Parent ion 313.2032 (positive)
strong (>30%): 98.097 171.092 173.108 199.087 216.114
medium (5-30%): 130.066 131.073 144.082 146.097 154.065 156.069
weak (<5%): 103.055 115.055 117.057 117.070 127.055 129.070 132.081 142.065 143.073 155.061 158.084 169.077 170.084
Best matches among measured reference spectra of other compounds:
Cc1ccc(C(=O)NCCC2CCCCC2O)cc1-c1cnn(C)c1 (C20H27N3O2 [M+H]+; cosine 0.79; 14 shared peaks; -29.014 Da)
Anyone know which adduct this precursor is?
[M+H]+
What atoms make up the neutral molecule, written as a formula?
C18H24N4O
Exercise: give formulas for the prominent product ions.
216.114 C12H14N3O+, 199.087 C12H11N2O+, 173.108 C11H13N2+, 171.092 C11H11N2+, 98.097 C6H12N+
Annotation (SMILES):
Cc1ccc(C(=O)NC2(C)CCNCC2)cc1-c1cnn(C)c1
Which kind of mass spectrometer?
Bruker timsTOF Pro 2
Collision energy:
40 eV
Collision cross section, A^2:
187.5
